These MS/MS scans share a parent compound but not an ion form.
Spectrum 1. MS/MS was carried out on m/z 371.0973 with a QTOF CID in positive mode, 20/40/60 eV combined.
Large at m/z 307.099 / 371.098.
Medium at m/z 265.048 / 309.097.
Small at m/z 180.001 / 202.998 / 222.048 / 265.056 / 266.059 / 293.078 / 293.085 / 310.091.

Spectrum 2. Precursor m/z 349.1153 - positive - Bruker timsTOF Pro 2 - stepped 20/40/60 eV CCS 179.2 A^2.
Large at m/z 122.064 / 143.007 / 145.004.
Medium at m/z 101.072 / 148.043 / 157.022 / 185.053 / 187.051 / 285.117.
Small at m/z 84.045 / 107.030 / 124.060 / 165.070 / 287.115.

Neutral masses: 348.1081 from 371.0973 as [M+Na]+; 348.1080 from 349.1153 as [M+H]+.
{"formula": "C15H22ClFN2O2S", "fragments": "from the [M+H]+ precursor, 285.117 C14H19ClFN2O+; 185.053 C10H11ClF+; 148.043 C5H10NO2S+; 122.064 C4H12NOS+; 101.072 C4H9N2O+", "smiles": "CC(C)C(NC(=O)NCC(C)S(C)=O)c1ccc(Cl)cc1F"}
